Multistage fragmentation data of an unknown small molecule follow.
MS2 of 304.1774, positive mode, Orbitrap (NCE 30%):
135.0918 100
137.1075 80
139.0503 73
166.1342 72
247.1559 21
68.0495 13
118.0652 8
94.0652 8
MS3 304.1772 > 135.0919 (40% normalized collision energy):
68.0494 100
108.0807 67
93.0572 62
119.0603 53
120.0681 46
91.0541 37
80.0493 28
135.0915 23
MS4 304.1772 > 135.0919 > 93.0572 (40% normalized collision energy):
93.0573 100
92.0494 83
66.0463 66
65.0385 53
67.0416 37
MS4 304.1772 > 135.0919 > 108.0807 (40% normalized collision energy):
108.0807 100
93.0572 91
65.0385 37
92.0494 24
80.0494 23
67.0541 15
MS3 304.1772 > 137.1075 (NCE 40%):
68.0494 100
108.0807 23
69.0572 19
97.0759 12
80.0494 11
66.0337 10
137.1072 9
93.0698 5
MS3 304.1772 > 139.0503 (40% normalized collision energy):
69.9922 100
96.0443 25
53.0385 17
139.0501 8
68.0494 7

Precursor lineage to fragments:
C15H22N5O2+ -(C7H11N3O2)-> C8H11N2+ -(C2H4N)-> C6H7N+
C15H22N5O2+ -(C7H11N3O2)-> C8H11N2+ -(CHN)-> C7H10N+
C15H22N5O2+ -(C7H9N3O2)-> C8H13N2+
C15H22N5O2+ -(C9H15N3)-> C6H7N2O2+
Adduct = [M+H]+
Formula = C15H21N5O2
Smiles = Cc1oc(NC(=O)N(C)Cc2cnc(C(C)C)nc2)nc1C
